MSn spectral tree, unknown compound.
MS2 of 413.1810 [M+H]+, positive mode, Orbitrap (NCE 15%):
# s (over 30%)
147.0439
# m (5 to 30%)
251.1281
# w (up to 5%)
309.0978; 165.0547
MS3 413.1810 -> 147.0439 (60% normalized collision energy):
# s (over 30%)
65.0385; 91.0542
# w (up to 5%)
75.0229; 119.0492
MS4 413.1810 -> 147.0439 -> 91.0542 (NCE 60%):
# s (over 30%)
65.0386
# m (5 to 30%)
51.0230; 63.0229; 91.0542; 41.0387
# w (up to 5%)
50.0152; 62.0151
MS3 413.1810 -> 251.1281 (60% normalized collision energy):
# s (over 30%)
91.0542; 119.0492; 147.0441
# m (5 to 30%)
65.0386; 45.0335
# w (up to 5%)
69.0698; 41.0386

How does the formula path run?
C20H29O9+ -(C11H22O7)-> C9H7O2+ -(C2O2)-> C7H7+
C20H29O9+ -(C6H10O5)-> C14H19O4+
Formula	C20H28O9
Smiles	CC(CC(C)OC1OC(CO)C(O)C(O)C1O)OC(=O)C=Cc1ccc(O)cc1
Reported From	Vaccinium myrtillus
